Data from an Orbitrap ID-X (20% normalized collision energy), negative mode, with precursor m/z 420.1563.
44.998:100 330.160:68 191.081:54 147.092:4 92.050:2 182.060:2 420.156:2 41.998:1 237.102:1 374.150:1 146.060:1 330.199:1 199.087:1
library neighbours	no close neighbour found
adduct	[M+HCOO]-
candidate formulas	C22H21N3O3 (-0.5 ppm), C14H31ClNO6P (+0.9 ppm), C17H30ClN3S2 (+3.0 ppm), C13H29NO9S (+4.8 ppm); 42 CHNOPSFCl formulas within 5 ppm
formula	C22H21N3O3
fragments	330.160 C21H20N3O-, 44.998 CHO2-
rdbe	14
smiles	O=C(NCc1cccc2ccccc12)NCC1CN(c2ccccc2)C(=O)O1
